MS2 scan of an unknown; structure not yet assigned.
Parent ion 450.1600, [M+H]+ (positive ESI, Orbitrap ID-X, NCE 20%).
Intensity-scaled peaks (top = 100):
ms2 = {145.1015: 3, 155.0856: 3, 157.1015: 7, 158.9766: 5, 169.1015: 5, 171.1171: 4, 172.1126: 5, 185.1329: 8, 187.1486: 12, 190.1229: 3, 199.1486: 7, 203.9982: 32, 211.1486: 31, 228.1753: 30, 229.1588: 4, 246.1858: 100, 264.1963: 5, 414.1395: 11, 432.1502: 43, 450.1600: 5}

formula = C24H29Cl2NO3
class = Organoheterocyclic compounds / Tetrahydroisoquinolines
name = Mevidalen
smiles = CC1c2cccc(CCC(C)(C)O)c2CC(CO)N1C(=O)Cc1c(Cl)cccc1Cl
